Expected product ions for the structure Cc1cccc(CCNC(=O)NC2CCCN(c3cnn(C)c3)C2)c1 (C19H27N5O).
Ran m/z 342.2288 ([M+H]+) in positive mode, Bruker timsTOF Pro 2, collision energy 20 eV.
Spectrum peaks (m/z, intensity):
S above 30% of base peak: 164.1187 181.1452 207.1244 342.2296
W below 5%: 136.1125
CCS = 184.2
